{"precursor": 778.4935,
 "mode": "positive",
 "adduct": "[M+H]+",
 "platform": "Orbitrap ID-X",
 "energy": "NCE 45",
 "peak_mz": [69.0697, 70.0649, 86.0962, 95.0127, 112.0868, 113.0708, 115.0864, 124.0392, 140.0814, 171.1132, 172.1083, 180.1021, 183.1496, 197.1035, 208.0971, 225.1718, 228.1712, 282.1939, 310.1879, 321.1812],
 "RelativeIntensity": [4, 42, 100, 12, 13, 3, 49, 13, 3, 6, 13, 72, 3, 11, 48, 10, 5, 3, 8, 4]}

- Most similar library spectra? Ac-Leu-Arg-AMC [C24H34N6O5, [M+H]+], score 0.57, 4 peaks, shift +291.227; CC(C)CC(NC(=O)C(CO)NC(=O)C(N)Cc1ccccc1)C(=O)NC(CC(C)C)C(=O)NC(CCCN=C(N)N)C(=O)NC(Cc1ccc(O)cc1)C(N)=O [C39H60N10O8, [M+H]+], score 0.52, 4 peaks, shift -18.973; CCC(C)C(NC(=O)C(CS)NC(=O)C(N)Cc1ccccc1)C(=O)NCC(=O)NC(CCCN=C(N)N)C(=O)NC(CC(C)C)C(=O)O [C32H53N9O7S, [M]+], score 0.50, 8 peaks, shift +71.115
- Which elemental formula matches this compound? C36H63N11O8
- Key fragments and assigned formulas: 208.0971 C11H14NO3+, 180.1021 C10H14NO2+, 172.1083 C7H14N3O2+, 124.0392 C6H6NO2+, 115.0864 C5H11N2O+, 112.0868 C5H10N3+, 86.0962 C5H12N+, 70.0649 C4H8N+
- how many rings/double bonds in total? 11
- Inferred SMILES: CCC(C)C(NC(=O)C(CC(C)C)NC(=O)c1ccco1)C(=O)NCC(=O)NC(CCCN=C(N)N)C(=O)NC(CC(C)C)C(=O)NC(CCCN)C(N)=O
- What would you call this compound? 2-furoyl-LIGRLO-amide
